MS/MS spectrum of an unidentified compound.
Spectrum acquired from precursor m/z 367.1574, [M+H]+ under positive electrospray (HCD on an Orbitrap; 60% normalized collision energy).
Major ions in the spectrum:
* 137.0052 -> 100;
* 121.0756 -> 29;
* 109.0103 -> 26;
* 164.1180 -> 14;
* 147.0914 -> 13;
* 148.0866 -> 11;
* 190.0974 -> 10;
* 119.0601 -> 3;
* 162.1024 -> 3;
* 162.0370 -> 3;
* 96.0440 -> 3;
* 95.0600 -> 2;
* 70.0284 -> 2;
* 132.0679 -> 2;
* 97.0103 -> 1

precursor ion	C20H23N4OS+
fragments	190.0974 C10H12N3O+, 164.1180 C9H14N3+, 148.0866 C8H10N3+, 147.0914 C9H11N2+, 137.0052 C7H5OS+, 121.0756 C7H9N2+, 109.0103 C6H5S+
formula	C20H22N4OS
rdbe	12
smiles	O=C(CC(c1cccs1)n1cccc1)N1CCN(c2ccccn2)CC1
